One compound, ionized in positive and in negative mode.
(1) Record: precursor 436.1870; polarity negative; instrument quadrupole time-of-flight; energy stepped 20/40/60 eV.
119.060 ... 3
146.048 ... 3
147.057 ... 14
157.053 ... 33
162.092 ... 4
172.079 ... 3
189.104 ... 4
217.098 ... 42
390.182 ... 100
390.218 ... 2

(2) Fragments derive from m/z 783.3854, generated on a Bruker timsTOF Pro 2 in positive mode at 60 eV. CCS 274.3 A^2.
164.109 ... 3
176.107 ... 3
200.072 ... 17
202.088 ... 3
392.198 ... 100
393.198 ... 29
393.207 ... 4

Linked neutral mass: 391.1888 from 436.1870 as [M+HCOO]-, 391.1891 from 783.3854 as [2M+H]+
formula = C23H25N3O3
fragments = from the [M+HCOO]- precursor, 390.182 C23H24N3O3-, 217.098 C12H13N2O2-, 189.104 C11H13N2O-, 157.053 C10H7NO-, 147.057 C8H7N2O-
smiles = CCCC(=O)Nc1cccc(CNC(=O)c2cc3ccc(OC)cc3nc2C)c1
